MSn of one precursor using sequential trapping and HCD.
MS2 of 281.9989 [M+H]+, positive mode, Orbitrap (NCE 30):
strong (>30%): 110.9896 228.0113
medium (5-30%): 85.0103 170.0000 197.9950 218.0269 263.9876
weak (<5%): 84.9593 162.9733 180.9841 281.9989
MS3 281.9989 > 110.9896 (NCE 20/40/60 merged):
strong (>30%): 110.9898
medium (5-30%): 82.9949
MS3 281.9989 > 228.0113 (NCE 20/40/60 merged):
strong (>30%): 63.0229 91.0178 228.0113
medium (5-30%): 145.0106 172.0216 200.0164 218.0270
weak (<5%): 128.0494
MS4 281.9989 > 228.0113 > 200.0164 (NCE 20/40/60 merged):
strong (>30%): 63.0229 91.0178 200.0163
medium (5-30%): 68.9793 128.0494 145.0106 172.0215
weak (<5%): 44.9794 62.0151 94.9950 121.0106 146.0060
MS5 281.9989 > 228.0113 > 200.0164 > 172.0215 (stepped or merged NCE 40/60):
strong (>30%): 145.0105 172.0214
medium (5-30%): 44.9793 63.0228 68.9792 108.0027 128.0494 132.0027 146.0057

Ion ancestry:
C12H9ClNO3S+ -(C7H6ClNO2)-> C5H3OS+
C12H9ClNO3S+ -(ClH3O)-> C12H6NO2S+ -(CO)-> C11H6NOS+ -(CO)-> C10H6NS+
1. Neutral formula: C12H8ClNO3S
2. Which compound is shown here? 4-chloro-3-(thiophene-2-amido)benzoic acid
3. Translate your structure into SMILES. O=C(O)c1ccc(Cl)c(NC(=O)c2cccs2)c1
